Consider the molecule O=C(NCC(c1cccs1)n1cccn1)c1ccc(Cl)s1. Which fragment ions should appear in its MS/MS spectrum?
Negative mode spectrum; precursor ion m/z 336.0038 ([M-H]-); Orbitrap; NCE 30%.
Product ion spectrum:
mass/charge | Height
--- | ---
41.9980 | 179
67.0296 | 100
80.9799 | 69
116.9565 | 999
150.0011 | 23
163.0328 | 28
218.0385 | 23
